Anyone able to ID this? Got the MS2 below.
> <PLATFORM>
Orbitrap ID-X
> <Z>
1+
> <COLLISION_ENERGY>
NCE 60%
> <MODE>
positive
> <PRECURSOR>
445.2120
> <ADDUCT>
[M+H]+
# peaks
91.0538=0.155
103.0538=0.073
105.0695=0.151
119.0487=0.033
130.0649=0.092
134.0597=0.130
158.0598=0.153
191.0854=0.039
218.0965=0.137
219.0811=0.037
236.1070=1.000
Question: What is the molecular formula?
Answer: C27H28N2O4
Question: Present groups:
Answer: amide; lactam; methoxy; benzene ring
Question: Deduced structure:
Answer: c1(CC(C(=O)NCCc2ccc(OC)c(OC)c2)N2Cc3ccccc3C2=O)ccccc1
